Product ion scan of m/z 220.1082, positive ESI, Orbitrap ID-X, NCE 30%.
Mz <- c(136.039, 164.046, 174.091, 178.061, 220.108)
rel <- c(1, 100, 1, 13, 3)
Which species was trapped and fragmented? [M+H]+. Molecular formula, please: C11H13N3O2. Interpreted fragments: 178.061 C8H8N3O2+, 164.046 C7H6N3O2+. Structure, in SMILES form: CCC(C)n1ncc2cc(C(=O)O)cnc21. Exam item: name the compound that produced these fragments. 1-(butan-2-yl)-1H-pyrazolo[3,4-b]pyridine-5-carboxylic acid.
